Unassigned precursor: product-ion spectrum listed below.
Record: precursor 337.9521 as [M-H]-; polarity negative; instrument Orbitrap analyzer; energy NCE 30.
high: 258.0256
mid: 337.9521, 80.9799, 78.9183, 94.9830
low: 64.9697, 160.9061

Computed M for [M-H]-: 337.9521 + 1.0073 = 338.9594
The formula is C10H14BrNO3S2 (-1.4 ppm, RDBE 4).
My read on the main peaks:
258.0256 C10H12NO3S2-, loss of hydrogen bromide (BrH)
80.9799 C4HS-, loss of C6H12BrNO3S
78.9183 Br-, loss of C10H13NO3S2; bromide
Cleaved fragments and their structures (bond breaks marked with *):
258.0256 *c1ccc(S(=O)(=O)NCC2CCOCC2)s1
80.9799 *c1ccc(*)s1
Taken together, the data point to O=S(=O)(NCC1CCOCC1)c1ccc(Br)s1 (C10H14BrNO3S2).
